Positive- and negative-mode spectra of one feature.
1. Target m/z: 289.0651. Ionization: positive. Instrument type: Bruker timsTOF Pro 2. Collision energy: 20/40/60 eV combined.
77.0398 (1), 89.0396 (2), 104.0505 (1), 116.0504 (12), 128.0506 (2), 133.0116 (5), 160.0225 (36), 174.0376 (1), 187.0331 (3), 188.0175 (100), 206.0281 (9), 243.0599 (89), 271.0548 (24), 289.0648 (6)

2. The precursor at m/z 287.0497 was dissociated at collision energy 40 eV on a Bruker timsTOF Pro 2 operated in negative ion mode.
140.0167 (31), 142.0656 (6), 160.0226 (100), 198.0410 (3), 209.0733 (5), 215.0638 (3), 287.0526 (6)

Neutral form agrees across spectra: 288.0578 from 289.0651 as [M+H]+, 288.0570 from 287.0497 as [M-H]-.
FORMULA	C14H12N2O3S
FRAGMENTS	from the [M+H]+ precursor, 271.0548 C14H11N2O2S+; 243.0599 C13H11N2OS+; 188.0175 C10H6NOS+; 160.0225 C9H6NS+
SMILES	O=C(NC1(C(=O)O)CC1)c1csc(-c2ccccc2)n1
NAME	1-(2-phenyl-1,3-thiazole-4-amido)cyclopropane-1-carboxylic acid
